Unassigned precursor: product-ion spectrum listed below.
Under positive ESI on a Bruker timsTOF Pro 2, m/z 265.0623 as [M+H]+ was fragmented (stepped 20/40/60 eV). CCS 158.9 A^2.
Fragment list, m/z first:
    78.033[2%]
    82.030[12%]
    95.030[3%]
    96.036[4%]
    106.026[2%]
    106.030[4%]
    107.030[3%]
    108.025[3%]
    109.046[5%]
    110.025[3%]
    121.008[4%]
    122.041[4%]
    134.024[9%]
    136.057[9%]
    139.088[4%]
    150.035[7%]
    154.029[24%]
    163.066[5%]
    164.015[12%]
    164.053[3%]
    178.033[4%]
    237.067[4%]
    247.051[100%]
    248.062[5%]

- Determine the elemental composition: C12H9FN2O4
- Suggested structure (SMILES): Cc1cc(C(=O)Nc2ccc(F)c(C(=O)O)c2)on1
- State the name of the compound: 2-fluoro-5-(3-methyl-1,2-oxazole-5-amido)benzoic acid
